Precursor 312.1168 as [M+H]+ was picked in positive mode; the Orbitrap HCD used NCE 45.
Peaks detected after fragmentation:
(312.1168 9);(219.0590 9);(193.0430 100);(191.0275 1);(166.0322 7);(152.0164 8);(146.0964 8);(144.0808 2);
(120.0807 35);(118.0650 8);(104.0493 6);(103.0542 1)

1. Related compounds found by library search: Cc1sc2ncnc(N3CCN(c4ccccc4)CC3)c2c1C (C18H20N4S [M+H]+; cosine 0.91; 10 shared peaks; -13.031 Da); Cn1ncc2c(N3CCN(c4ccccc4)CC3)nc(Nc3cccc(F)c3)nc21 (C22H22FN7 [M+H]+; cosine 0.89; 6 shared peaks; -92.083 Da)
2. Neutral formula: C17H17N3OS
3. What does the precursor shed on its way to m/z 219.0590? C6H7N
4. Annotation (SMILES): Oc1ccc2nc(N3CCN(c4ccccc4)CC3)sc2c1
5. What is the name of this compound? 2-(4-phenylpiperazin-1-yl)benzo[d]thiazol-6-ol
